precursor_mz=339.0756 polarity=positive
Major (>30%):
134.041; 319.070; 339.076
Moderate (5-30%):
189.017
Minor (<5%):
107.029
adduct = [M+H]+
formula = C16H10F4N2O2
fragments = 319.070 C16H10F3N2O2+, 189.017 C8H4F3O2+
smiles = N#Cc1ccc(CNC(=O)c2ccccc2OC(F)(F)F)c(F)c1
instrument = Bruker timsTOF Pro 2
collision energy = 20 eV
ccs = 172.9
